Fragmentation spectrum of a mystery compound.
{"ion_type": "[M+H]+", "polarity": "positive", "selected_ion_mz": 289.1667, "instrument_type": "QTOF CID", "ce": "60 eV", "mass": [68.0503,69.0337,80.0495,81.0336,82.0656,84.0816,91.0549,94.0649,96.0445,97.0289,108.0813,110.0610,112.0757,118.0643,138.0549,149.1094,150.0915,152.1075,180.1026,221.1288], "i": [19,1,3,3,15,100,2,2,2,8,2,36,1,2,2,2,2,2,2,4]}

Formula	C15H20N4O2
Rdbe	8
Groups	amide, pyrrolidine, pyrazole
Smiles	Cc1noc(C)c1CC(=O)N1CCCC1Cn1cccn1
